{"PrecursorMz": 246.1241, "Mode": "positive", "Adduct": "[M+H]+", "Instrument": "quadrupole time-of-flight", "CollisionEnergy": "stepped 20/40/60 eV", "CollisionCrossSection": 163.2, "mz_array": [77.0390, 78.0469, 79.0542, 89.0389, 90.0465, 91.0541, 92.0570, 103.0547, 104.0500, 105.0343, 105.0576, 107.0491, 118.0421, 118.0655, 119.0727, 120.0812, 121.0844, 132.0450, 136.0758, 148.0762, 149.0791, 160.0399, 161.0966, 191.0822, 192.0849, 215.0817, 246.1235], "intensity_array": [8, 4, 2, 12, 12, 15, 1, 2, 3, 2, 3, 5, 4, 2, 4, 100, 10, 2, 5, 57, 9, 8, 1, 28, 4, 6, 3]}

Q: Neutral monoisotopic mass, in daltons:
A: 245.1164
Q: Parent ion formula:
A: C13H16N3O2+
Q: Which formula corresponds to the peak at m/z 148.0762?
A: C9H10NO+
Q: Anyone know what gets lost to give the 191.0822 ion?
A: C3H5N
Q: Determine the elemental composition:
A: C13H15N3O2
Q: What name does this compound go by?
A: N-methyl-4-({[(prop-2-yn-1-yl)carbamoyl]amino}methyl)benzamide
Q: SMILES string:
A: C#CCNC(=O)NCc1ccc(C(=O)NC)cc1
